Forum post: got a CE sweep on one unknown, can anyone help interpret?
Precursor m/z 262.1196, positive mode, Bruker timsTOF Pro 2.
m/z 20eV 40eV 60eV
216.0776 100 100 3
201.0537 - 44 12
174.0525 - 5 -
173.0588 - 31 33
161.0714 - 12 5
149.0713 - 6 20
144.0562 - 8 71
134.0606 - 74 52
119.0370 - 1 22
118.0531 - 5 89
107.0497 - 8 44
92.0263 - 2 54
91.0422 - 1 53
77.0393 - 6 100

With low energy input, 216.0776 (C11H10N3O2+) is the prominent product ion; with high energy input, 77.0393 (C6H5+) is.
- Which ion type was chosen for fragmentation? [M+H]+
- Best-fit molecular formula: C13H15N3O3
- Candidate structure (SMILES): CCOC(=O)c1ncn(-c2ccc(OC)cc2)c1N
- Name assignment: ethyl 5-amino-1-(4-methoxyphenyl)-1H-imidazole-4-carboxylate
